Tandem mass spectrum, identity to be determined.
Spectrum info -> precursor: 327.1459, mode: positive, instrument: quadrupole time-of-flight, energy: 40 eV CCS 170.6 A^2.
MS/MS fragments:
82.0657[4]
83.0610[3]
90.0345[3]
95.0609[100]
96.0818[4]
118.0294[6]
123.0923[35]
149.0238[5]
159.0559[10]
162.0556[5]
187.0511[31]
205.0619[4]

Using [M+H]+, the arithmetic 327.1459 - 1.0073 gives 326.1386 Da for M.
Candidates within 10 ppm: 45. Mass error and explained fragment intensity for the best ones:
C10H18N10OS +0.1 ppm, 100%
C14H19FN4O4 -1.3 ppm, 100%
C17H18N4O3 +2.2 ppm, 100%
Equal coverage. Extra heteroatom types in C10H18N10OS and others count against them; C17H18N4O3 stands (+2.2 ppm, RDBE 11).
Given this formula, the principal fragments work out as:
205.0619 C10H9N2O3+, loss of C7H10N2
187.0511 C10H7N2O2+, loss of C7H12N2O
159.0559 C9H7N2O+, loss of C8H12N2O2
123.0923 C7H11N2+, loss of C10H8N2O3
95.0609 C5H7N2+, loss of C12H12N2O3
Bond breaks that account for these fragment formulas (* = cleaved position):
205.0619 *OC(=O)c1cccc(-c2nnc(C)o2)c1
187.0511 *C(=O)c1cccc(-c2nnc(C)o2)c1
159.0559 *c1cccc(-c2nnc(C)o2)c1
123.0923 *CCCc1cnn(C)c1
Our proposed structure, Cc1nnc(-c2cccc(C(=O)OCCCc3cnn(C)c3)c2)o1, matches the formula C17H18N4O3.
